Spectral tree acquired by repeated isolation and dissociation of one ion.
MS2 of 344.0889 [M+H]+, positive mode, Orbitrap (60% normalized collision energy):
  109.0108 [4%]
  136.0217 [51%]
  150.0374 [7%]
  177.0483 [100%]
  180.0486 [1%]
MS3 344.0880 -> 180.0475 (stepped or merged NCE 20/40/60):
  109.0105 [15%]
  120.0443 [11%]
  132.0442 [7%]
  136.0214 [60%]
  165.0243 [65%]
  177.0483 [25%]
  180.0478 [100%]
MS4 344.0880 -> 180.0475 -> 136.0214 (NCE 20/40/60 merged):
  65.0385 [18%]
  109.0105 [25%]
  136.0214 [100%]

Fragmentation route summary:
C17H18N3OS2+ -(C8H8N2S)-> C9H10NOS+ -(C2H4O)-> C7H6NS+
Formula: C17H17N3OS2
Smiles: CSc1ccccc1NC(=O)CN(C)c1nc2ccccc2s1
